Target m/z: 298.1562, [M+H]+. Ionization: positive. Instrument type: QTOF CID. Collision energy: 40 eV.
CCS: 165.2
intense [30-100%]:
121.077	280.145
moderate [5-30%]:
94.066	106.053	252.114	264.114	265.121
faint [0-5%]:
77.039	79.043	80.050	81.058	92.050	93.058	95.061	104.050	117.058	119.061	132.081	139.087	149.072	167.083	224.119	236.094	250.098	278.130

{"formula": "C17H19N3O2", "precursor_ion": "C17H20N3O2+", "smiles": "CN(C)c1ccnc(C(=O)N2CCCc3cccc(O)c32)c1"}
